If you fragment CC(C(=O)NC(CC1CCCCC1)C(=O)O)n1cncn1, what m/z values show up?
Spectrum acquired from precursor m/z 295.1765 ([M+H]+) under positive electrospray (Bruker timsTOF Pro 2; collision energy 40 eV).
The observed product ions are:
- Strong [> 30 %]: 70.0407, 102.0553, 109.1016, 126.1281, 152.1441
- Medium [5–30 %]: 83.0862, 96.0562, 124.1126
Ion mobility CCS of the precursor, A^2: 178.4
